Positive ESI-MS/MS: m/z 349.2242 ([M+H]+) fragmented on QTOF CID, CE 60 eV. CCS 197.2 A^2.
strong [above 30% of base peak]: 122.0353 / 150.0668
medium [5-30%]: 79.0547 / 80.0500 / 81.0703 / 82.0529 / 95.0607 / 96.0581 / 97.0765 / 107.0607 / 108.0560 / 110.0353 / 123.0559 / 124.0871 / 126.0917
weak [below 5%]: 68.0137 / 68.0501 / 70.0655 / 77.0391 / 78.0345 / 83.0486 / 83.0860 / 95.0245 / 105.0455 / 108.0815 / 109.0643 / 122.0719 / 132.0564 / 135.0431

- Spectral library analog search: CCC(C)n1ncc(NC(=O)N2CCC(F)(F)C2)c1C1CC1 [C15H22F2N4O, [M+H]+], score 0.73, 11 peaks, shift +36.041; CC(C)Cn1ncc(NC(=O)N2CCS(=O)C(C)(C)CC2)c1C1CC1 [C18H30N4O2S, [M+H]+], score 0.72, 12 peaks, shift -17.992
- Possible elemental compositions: C18H28N4O3 (+2.2 ppm), C18H36O2S2 (+3.6 ppm), C13H29ClN8O (+4.7 ppm), C12H29N8O2P (+5.2 ppm), C13H28F4N4O2 (+6.0 ppm); 22 CHNOPSFCl formulas within 10 ppm
- Best-fit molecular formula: C18H28N4O3
- Annotated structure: CCC(C)n1ncc(NC(=O)NC2CCC(C(=O)O)CC2)c1C1CC1
